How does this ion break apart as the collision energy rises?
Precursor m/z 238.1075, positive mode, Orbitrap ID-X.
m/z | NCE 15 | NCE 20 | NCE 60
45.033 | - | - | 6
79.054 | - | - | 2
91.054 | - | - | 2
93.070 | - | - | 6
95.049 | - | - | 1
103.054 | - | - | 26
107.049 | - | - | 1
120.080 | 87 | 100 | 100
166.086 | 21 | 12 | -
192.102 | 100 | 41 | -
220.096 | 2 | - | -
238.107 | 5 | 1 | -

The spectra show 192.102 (C11H14NO2+) as the strongest signal at low energy, with 120.080 (C8H10N+) taking its place at high energy.
Question: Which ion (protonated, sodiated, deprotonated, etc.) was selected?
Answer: [M+H]+
Question: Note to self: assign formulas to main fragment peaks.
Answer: 192.102 C11H14NO2+, 166.086 C9H12NO2+, 120.080 C8H10N+, 103.054 C8H7+
Question: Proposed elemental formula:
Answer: C12H15NO4
Question: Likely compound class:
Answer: Organic acids and derivatives / Carboxylic acids and derivatives
Question: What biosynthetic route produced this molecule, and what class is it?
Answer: Amino acids and Peptides; Small peptides; Dipeptides
Question: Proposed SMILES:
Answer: CC(O)C(=O)NC(Cc1ccccc1)C(=O)O
Question: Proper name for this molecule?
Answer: N-lactoyl-phenylalanine
